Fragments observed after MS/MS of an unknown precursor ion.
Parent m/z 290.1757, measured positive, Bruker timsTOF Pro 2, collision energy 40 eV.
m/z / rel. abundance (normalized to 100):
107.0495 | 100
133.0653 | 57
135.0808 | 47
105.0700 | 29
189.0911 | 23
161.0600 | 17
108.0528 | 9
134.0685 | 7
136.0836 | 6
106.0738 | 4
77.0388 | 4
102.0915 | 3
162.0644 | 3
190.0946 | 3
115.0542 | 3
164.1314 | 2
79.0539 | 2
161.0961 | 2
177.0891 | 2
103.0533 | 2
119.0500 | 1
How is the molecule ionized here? [M+H-NH3]+
Write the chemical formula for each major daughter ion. 189.0911 C12H13O2+; 161.0600 C10H9O2+; 135.0808 C9H11O+; 133.0653 C9H9O+; 107.0495 C7H7O+; 105.0700 C8H9+; 102.0915 C5H12NO+; 77.0388 C6H5+
What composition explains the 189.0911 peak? C12H13O2+
Formula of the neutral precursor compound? C17H26N2O3
What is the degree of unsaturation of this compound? 6
Write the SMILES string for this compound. CCOc1ccc(CC(CNC(=O)C(C)(C)C)C(N)=O)cc1
